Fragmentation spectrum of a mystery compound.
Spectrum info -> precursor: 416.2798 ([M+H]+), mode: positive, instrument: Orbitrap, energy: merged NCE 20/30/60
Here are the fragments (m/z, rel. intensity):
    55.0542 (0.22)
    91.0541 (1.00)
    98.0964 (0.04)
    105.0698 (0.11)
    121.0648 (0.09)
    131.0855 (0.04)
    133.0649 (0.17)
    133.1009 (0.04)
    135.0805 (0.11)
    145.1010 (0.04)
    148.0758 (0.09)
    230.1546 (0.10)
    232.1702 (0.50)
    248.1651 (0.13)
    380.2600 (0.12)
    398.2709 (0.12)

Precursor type [M+H]+; M(neutral) = 416.2798 - 1.0073 = 415.2725 Da.
20 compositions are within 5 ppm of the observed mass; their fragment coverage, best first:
C25H37NO4 +0.6 ppm, 96%
C18H37N7O2S -1.0 ppm, 96%
C23H39F2NOS +1.2 ppm, 88%
C19H38N5O3P +3.1 ppm, 88%
C18H34FN7O3 +4.4 ppm, 88%
Rather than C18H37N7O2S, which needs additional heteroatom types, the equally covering C25H37NO4 is selected (+0.6 ppm, RDBE 8).
Fragment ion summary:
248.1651 C15H22NO2+, loss of C10H16O2
232.1702 C15H22NO+, loss of C10H16O3
133.0649 C9H9O+, loss of C16H29NO3
91.0541 C7H7+, loss of C18H31NO4; benzyl/tropylium
55.0542 C4H7+, loss of C21H31NO4
Each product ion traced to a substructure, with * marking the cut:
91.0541 *Cc1ccccc1
Identity: salmeterol, C25H37NO4, structure OCc1cc(C(O)CNCCCCCCOCCCCc2ccccc2)ccc1O.
What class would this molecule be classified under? Benzyl alcohols
